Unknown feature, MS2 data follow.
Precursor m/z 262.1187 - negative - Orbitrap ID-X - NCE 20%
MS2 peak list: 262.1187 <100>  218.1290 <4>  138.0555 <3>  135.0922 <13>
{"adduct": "[M-H]-", "formula": "C13H17N3O3", "smiles": "Cc1c(C2C(C(=O)O)CC(=O)N2C2CC2)cnn1C"}
